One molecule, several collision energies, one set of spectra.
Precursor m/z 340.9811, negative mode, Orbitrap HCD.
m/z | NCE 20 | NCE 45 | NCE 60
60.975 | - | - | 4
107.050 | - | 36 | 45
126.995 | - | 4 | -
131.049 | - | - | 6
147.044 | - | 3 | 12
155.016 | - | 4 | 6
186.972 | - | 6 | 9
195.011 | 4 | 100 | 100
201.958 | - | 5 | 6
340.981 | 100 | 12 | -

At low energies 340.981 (C15H11Cl2O3S-) dominates the spectrum; 195.011 (C9H7O3S-) does so at high energies.
- Precursor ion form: [M-H]-
- Major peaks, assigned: 195.011 C9H7O3S-
- Which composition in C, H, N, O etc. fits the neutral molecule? C15H12Cl2O3S
- Putative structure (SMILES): Cc1ccc(S(=O)(=O)CC(=O)c2ccc(Cl)c(Cl)c2)cc1
